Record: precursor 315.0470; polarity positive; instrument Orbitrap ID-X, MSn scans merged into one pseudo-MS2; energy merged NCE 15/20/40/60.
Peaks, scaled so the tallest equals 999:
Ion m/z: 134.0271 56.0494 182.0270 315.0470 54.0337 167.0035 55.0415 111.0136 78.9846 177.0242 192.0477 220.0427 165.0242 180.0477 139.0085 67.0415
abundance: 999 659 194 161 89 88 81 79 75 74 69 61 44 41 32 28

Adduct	[M+H]+
Formula	C12H14N2O4S2
Groups	methoxy, sulfonamide, benzene ring, thiazole
Smiles	c1ccc(OC)c2nc(OC3CN(S(C)(=O)=O)C3)sc12
